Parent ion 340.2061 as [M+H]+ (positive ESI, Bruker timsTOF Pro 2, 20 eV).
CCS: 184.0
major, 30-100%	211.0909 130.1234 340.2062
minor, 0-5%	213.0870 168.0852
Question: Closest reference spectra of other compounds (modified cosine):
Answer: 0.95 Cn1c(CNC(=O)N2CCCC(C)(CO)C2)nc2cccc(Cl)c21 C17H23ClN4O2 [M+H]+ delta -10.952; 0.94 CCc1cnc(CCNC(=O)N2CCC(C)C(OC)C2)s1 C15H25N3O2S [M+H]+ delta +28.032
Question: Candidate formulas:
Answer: C17H29N3O2S (+2.3 ppm), C16H31ClFNO3 (+3.5 ppm), C22H29NS (-9.6 ppm); 28 CHNOPSFCl formulas within 10 ppm
Question: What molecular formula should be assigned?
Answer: C17H29N3O2S
Question: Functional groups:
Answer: urea; thiazole
Question: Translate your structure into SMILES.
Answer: CN(CC1CCCCO1)C(=O)NCCc1nc(C(C)(C)C)cs1
